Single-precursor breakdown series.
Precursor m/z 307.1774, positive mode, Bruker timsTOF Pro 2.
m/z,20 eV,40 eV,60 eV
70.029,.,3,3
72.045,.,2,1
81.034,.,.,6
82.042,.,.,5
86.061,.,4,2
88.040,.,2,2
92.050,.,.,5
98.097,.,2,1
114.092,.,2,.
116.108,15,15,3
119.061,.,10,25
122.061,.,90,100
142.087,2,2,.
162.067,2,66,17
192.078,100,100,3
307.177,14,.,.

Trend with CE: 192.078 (C9H10N3O2+) dominant early, 122.061 (C7H8NO+) dominant late.
{"adduct": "[M+H]+", "fragments": "192.078 C9H10N3O2+, 162.067 C8H8N3O+, 122.061 C7H8NO+, 119.061 C7H7N2+, 116.108 C6H14NO+", "formula": "C15H22N4O3", "smiles": "CC1OCCN(C(=O)NCc2ncc3c(n2)CCOC3)C1C"}
